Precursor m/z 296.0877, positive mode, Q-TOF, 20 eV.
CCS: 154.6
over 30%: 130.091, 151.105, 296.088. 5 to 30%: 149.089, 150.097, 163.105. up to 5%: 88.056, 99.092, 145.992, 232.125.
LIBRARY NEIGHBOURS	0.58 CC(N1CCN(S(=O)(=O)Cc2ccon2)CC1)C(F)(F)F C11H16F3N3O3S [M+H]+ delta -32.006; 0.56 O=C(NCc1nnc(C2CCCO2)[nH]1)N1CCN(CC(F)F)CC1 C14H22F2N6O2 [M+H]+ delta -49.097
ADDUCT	[M+H]+
FORMULA	C10H15F2N3O3S
GROUPS	tertiary amine; sulfonamide; piperazine
SMILES	c1cc(CS(=O)(=O)N2CCN(CC(F)F)CC2)no1
